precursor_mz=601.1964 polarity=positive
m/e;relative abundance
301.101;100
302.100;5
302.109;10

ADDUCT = [2M+H]+
FORMULA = C13H17FN2O3S
FRAGMENTS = 301.101 C13H18FN2O3S+
INSTRUMENT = Bruker timsTOF Pro 2
COLLISION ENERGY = 20 eV
CCS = 219.8
